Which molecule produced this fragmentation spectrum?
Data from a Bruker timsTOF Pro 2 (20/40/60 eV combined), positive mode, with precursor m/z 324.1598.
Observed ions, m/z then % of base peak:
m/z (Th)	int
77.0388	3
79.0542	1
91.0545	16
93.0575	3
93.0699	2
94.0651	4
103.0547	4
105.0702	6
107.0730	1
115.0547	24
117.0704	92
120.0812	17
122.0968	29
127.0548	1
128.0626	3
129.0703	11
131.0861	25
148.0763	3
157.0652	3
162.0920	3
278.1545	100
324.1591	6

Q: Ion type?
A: [M+H]+
Q: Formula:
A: C20H21NO3
Q: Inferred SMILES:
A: CC(C(=O)O)c1cccc(NC(=O)CC2CCc3ccccc32)c1
